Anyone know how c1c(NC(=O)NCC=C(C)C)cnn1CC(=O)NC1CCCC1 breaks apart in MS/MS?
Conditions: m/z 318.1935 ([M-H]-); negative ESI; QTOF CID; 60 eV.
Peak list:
abundant, over 30%: [81.0339 [C5H5O-]]
less abundant, 5 to 30%: [92.0263 [C4H2N3-] 94.0415 [C4H4N3-] 108.0206 [C4H2N3O-] 126.0921 [C7H12NO-]]
low abundance, up to 5%: [67.0309 [C3H3N2-] 96.0567 [C4H6N3-] 108.0815 [C7H10N-]]
Collision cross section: 184.4
